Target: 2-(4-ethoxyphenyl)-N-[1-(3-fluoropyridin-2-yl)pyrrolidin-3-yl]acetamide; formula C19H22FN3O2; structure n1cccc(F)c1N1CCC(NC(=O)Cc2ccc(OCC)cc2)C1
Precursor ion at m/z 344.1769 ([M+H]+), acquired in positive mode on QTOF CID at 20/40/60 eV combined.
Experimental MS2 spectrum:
**s (> 30 %)** 107.0495 [C7H7O+], 165.0826 [C9H10FN2+], 182.1093 [C9H13FN3+], 344.1776 [C19H23FN3O2+]
**m (5–30 %)** 77.0390 [C6H5+], 96.0247 [C5H3FN+], 125.0513 [C6H6FN2+], 135.0807 [C9H11O+], 137.0514 [C7H6FN2+], 150.0589 [C8H7FN2+]
**w (≤ 5 %)** 113.0512 [C5H6FN2+], 123.0357 [C6H4FN2+], 154.0779 [C7H9FN3+], 163.0670 [C9H8FN2+], 183.1051
CCS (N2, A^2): 184.8
